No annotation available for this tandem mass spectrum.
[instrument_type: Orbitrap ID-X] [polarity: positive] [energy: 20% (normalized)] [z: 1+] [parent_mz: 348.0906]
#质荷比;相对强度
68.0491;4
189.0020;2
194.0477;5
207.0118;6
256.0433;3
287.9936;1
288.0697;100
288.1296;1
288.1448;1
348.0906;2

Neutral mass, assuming [M+H]+: 348.0906 - 1.0073 = 347.0833 Da.
Elemental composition C14H18FNO6S (-1.6 ppm, RDBE 6), picked from 41 formulas within 5 ppm.
Diagnostic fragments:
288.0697 C12H15FNO4S+, loss of C2H4O2
256.0433 C11H11FNO3S+, loss of C3H8O3
194.0477 C6H12NO4S+, loss of C8H7FO2
68.0491 C4H6N+, loss of C10H13FO6S
Suggested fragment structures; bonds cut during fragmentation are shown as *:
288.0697 *C1CC(OC)CN1S(=O)(=O)c1cc(F)ccc1OC
Matched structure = methyl 1-((5-fluoro-2-methoxyphenyl)sulfonyl)-4-methoxypyrrolidine-2-carboxylate, C14H18FNO6S, COC(=O)C1CC(OC)CN1S(=O)(=O)c1cc(F)ccc1OC
